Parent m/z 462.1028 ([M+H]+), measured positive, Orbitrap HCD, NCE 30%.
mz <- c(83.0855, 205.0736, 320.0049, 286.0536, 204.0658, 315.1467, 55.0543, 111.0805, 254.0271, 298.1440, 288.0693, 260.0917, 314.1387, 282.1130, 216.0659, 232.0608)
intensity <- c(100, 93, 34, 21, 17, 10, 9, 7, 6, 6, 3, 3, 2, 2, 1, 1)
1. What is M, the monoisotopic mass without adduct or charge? 461.0967
2. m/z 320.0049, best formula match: C14H10NO4S2+
3. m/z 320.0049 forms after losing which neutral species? C8H14O2
4. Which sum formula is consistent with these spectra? C22H23NO6S2
5. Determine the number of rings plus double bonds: 12
6. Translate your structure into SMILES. COC(=O)c1c(C)oc2ccc(N(C(=O)C3CCCCC3)S(=O)(=O)c3cccs3)cc12
